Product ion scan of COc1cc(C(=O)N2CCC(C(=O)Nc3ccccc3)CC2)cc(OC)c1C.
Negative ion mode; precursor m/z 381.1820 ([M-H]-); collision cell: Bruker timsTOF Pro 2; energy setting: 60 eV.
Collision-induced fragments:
Mass	I
92.051	100
136.053	75
232.098	7
77.040	7
121.029	5
151.077	4
230.080	4
93.035	3
Ion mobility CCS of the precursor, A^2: 206.0
